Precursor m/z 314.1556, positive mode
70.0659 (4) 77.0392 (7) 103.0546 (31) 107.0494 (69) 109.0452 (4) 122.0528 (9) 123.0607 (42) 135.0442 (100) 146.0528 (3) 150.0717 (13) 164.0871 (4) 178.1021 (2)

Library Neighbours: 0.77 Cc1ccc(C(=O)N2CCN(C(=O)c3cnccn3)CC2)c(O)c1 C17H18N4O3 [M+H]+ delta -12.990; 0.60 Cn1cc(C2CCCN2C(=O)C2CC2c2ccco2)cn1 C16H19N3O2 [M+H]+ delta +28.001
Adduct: [M+H]+
Candidate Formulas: C19H20FNO2 (+1.6 ppm), C11H27N3O3S2 (-3.4 ppm), C11H19N7O4 (-4.9 ppm), C22H19NO (+5.3 ppm), C14H20F5NO (+5.8 ppm); 29 CHNOPSFCl formulas within 10 ppm
Formula: C19H20FNO2
Fragments: 150.0717 C9H9FN+, 135.0442 C8H7O2+, 123.0607 C8H8F+, 122.0528 C8H7F+, 109.0452 C7H6F+, 107.0494 C7H7O+, 103.0546 C8H7+, 70.0659 C4H8N+
Smiles: c1cc(CN(CCc2ccc(F)cc2)C2CC2)ccc1C(=O)O
Name: 4-({cyclopropyl[2-(4-fluorophenyl)ethyl]amino}methyl)benzoic acid
Instrument: Bruker timsTOF Pro 2
Collision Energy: 40 eV
Ccs: 172.5
